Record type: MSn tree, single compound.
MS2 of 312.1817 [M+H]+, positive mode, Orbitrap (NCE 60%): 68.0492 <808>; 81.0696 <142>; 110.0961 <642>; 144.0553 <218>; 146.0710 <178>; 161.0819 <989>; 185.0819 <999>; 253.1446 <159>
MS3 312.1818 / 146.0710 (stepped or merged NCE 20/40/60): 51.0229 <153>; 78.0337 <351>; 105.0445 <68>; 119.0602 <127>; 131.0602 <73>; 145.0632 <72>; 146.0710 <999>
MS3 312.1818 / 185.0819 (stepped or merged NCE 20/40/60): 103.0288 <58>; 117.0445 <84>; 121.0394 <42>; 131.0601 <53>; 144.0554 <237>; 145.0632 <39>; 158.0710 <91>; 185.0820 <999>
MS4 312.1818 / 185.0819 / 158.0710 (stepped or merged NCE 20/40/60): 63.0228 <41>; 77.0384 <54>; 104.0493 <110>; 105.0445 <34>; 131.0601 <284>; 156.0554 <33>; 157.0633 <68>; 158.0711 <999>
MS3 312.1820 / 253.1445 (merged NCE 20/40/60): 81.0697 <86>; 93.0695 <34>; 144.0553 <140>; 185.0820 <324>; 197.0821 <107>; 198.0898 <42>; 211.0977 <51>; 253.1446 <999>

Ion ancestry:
C17H22N5O+, minus C9H14N2O gives C8H8N3+
C17H22N5O+, minus C7H13NO gives C10H9N4+, minus CHN gives C9H8N3+
C17H22N5O+, minus C2H5NO gives C15H17N4+
Which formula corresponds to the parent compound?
C17H21N5O
Connectivity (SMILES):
CC(=O)N1CC2CC(C)N(c3nc(C)nc4cnccc34)C2C1
